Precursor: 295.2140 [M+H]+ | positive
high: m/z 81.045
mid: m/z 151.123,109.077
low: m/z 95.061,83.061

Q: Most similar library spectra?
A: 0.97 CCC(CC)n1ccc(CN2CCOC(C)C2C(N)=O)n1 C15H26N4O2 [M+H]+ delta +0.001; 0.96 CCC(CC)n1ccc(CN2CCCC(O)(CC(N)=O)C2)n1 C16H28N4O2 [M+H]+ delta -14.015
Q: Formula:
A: C15H26N4O2
Q: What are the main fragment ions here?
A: 151.123 C9H15N2+; 109.077 C6H9N2+; 95.061 C5H7N2+; 81.045 C4H5N2+
Q: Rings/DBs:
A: 5
Q: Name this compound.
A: (2S,4S)-4-methoxy-1-{[1-(pentan-3-yl)-1H-pyrazol-3-yl]methyl}pyrrolidine-2-carboxamide
Q: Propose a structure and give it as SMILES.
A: CCC(CC)n1ccc(CN2CC(OC)CC2C(N)=O)n1
Q: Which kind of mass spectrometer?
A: Bruker timsTOF Pro 2
Q: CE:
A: 40 eV
Q: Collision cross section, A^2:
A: 171.2
